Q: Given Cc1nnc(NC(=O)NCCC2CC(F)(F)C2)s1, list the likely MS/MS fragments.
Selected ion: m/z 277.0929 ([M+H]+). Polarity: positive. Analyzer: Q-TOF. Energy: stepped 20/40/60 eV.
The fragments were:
m/z 75.0012 : 15, 99.0009 : 9, 116.0278 : 100, 118.0237 : 5, 142.0071 : 13, 277.0926 : 32
Collision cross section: 166.2
